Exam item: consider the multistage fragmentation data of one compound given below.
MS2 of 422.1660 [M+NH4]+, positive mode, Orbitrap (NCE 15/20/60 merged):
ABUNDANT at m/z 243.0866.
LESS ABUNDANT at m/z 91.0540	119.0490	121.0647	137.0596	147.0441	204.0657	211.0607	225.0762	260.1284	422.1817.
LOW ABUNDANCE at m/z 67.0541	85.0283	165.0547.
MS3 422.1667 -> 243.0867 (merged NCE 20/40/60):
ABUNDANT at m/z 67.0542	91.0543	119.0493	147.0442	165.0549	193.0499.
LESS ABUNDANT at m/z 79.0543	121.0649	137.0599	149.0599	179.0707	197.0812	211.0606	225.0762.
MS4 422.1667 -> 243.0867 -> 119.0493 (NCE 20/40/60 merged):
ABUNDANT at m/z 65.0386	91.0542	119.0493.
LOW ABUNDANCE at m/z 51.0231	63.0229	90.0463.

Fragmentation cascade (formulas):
C17H28NO11+ -(C6H13NO5)-> C11H15O6+ -(C3H8O5)-> C8H7O+
{"formula": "C17H24O11", "class": "Lipids and lipid-like molecules > Prenol lipids > Terpene glycosides", "name": "11-Methylforsythide", "smiles": "COC(=O)C1=COC(OC2OC(CO)C(O)C(O)C2O)C2C(C(=O)O)CCC12", "reported_from": "Forsythia europaea"}
